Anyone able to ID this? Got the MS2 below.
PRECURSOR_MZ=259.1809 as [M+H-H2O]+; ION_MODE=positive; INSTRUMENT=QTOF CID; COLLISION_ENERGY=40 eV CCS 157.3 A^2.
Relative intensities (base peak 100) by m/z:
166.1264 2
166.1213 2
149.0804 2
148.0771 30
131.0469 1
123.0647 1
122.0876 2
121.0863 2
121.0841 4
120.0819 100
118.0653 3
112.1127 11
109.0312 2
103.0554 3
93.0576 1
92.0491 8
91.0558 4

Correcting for [M+H-H2O]+, the parent compound comes out at 259.1809 + 17.0033 = 276.1842 Da.
10 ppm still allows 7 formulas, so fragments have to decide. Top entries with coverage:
C16H24N2O2 +1.5 ppm, 89%
C13H25FN2O3 -2.7 ppm, 10%
C9H21FN8O +7.1 ppm, 87%
C16H24N2O2 accounts for the largest share of fragment intensity and is selected (+1.5 ppm, RDBE 6).
Interpreting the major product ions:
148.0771 C9H10NO+, loss of C7H13N
120.0819 C8H10N+, loss of C8H13NO
118.0653 C8H8N+, loss of C8H15NO
112.1127 C7H14N+, loss of C9H9NO
92.0491 C6H6N+, loss of C10H17NO
91.0558 C7H7+, loss of C9H16N2O
We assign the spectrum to 1-[2-(2-hydroxypropan-2-yl)pyrrolidin-1-yl]-4-(pyridin-2-yl)butan-1-one, formula C16H24N2O2, SMILES CC(C)(O)C1CCCN1C(=O)CCCc1ccccn1.
